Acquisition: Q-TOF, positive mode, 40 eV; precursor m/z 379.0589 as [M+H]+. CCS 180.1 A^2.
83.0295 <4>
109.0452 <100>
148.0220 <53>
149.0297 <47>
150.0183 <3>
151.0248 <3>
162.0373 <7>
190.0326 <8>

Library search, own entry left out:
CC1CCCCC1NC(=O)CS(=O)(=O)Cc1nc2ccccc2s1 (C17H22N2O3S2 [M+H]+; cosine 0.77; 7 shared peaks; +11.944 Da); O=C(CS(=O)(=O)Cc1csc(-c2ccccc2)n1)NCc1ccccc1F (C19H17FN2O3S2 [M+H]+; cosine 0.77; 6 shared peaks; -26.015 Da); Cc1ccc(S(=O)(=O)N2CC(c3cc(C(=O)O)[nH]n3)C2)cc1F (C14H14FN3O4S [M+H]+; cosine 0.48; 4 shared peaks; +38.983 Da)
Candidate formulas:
C11H21Cl2FN4OS2 (-0.4 ppm), C17H15FN2O3S2 (+2.1 ppm), C14H14ClF3N4OS (-3.4 ppm), C9H20ClN4O6PS (-3.6 ppm), C13H16Cl2N4O5 (+4.9 ppm); 194 CHNOPSFCl formulas within 10 ppm
Based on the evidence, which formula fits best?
C17H15FN2O3S2
The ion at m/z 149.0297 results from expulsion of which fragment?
C9H9FNO3S
Identify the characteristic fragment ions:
109.0452 = fluorobenzyl
Does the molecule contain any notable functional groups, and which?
amide, sulfone, benzene ring, thiazole, aryl fluoride
Structure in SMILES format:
O=C(CS(=O)(=O)Cc1nc2ccccc2s1)NCc1ccc(F)cc1
Identified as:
2-[(1,3-benzothiazol-2-yl)methanesulfonyl]-N-[(4-fluorophenyl)methyl]acetamide
